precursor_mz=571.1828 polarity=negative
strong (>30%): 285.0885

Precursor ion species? [2M-H]-. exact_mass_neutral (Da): 286.0954. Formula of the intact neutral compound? C15H14N2O4. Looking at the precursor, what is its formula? C30H27N4O8-. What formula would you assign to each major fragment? 285.0885 C15H13N2O4-. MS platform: Bruker timsTOF Pro 2. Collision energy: 20 eV. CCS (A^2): 219.5.
